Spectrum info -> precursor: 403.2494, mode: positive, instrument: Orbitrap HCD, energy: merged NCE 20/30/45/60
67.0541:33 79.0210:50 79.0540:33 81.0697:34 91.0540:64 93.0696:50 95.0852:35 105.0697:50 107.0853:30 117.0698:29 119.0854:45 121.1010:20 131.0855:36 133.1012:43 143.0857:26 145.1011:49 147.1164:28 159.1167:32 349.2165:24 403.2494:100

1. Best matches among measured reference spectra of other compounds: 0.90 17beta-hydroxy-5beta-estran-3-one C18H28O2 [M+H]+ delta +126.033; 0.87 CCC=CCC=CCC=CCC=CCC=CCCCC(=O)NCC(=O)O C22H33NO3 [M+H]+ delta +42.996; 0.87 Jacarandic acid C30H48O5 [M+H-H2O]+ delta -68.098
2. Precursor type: [M+H]+
3. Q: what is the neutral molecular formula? C24H34O5
4. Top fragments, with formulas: 105.0697 C8H9+; 93.0696 C7H9+; 91.0540 C7H7+
5. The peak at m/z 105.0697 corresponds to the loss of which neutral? C16H26O5
6. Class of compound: Lipids and lipid-like molecules > Steroids and steroid derivatives > Steroid lactones
7. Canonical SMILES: CC12CCC3C(CCC4CC(O)CCC43CO)C1(O)CCC2c1ccc(=O)oc1
8. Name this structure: 19-Hydroxybufalin
9. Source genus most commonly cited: Duttaphrynus
